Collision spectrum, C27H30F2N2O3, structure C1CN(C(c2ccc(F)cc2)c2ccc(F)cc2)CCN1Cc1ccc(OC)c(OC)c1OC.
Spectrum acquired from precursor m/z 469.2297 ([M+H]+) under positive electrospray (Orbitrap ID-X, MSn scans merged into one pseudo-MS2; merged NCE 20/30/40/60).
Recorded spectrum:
166.062 : 1.00 / 203.067 : 0.63 / 181.086 : 0.56 / 183.060 : 0.45 / 65.038 : 0.34
91.054 : 0.25 / 136.052 : 0.24 / 121.028 : 0.19 / 151.039 : 0.19 / 135.044 : 0.18
165.055 : 0.17 / 201.051 : 0.17 / 78.046 : 0.14 / 181.045 : 0.07 / 105.033 : 0.06
163.054 : 0.05 / 95.049 : 0.05 / 106.041 : 0.05 / 77.038 : 0.04 / 182.053 : 0.04
